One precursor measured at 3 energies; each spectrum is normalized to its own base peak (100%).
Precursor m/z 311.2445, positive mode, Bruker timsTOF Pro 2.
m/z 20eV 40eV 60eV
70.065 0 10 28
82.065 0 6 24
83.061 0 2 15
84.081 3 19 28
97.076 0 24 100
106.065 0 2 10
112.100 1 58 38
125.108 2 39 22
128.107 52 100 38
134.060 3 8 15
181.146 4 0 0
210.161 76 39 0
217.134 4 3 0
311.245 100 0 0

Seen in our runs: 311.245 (C16H31N4O2+) tops the low-energy scan, 97.076 (C5H9N2+) tops the high-energy scan.
What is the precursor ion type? [M+H]+
Key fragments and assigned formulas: 210.161 C11H20N3O+; 134.060 C8H8NO+; 128.107 C7H14NO+; 125.108 C7H13N2+; 112.100 C6H12N2+; 106.065 C7H8N+; 97.076 C5H9N2+; 84.081 C5H10N+
Q: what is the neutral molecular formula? C16H30N4O2
Best-matching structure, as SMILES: CC1COCCN1CCN1CCN(CC(=O)NC2CC2)CC1
